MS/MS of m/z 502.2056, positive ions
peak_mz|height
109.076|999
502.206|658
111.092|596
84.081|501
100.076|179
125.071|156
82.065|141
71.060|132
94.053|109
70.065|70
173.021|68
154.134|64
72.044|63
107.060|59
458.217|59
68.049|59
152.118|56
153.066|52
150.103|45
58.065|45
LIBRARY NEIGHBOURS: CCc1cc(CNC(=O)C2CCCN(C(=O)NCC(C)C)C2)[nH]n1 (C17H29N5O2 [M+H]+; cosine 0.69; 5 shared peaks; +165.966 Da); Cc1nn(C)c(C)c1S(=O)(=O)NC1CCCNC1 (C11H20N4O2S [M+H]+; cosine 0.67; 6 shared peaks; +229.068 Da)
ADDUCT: [M+H]+
NEUTRAL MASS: 501.1988
FORMULA: C25H26F3N5O3
PRECURSOR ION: C25H27F3N5O3+
CLASS: Benzenoids > Benzene and substituted derivatives > Anilides
SMILES: CN(C)c1nc(Cc2ccc(NC(=O)c3ccc(C(F)(F)F)cc3)cc2)nc(N(C)C)c1CC(=O)O
INSTRUMENT: Orbitrap ID-X
COLLISION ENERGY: stepped or merged NCE 20/45/60
